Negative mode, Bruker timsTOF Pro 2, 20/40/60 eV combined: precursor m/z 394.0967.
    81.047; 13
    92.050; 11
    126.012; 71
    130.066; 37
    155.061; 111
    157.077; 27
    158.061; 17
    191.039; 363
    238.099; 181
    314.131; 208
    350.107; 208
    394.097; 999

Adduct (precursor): [M-H]-. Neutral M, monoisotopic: 395.1037. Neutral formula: C21H18ClN3O3. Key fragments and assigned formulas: 350.107 C20H17ClN3O-, 314.131 C20H16N3O-, 238.099 C14H12N3O-, 191.039 C10H8ClN2-, 155.061 C10H7N2-. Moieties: carboxylic acid; amide; benzene ring; pyrazole; aryl chloride. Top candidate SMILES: O=C(c1cc(C)n(-c2ccccc2Cl)n1)N1Cc2ccccc2CC1C(=O)O.
